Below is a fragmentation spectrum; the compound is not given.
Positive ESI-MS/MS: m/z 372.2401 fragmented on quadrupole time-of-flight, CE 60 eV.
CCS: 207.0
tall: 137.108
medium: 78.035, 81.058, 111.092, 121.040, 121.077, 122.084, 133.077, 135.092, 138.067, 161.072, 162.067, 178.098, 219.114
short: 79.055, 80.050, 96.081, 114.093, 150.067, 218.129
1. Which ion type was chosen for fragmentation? [M+H]+
2. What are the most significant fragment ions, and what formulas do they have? 219.114 C12H15N2O2+, 178.098 C9H12N3O+, 162.067 C8H8N3O+, 137.108 C8H13N2+, 135.092 C8H11N2+, 133.077 C8H9N2+, 122.084 C7H10N2+, 121.040 C6H5N2O+
3. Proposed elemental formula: C20H29N5O2
4. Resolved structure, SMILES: Cc1nn(C)c(C)c1C(C)NC(=O)c1ccc(N2CC(C)OC(C)C2)nc1
